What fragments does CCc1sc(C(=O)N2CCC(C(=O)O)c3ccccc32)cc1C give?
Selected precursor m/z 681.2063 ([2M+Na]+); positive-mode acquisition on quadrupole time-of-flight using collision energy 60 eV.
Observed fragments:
352.098;999 [C18H19NNaO3S+] 182.056;23 [C10H9NNaO+] 153.037;86 [C8H9OS+]
